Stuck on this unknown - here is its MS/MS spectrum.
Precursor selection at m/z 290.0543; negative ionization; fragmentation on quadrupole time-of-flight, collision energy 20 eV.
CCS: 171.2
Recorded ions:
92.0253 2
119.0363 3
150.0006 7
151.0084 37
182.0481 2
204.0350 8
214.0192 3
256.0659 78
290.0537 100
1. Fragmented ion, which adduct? [M-H]-
2. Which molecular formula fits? C12H13N5S2
3. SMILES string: CCCc1nc(CSc2ncc(C#N)c(N)n2)cs1
